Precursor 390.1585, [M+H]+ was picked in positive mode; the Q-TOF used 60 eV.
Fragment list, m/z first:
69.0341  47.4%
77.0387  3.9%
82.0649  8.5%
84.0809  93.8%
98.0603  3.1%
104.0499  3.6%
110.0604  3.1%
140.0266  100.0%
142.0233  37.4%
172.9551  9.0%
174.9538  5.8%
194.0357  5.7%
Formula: C20H24ClN3O3
Groups: amide; lactam; benzene ring; piperidine; aryl chloride
Smiles: O=C(NC1CCN(C(=O)C2CC2)CC1)C1CC(=O)N(c2cccc(Cl)c2)C1
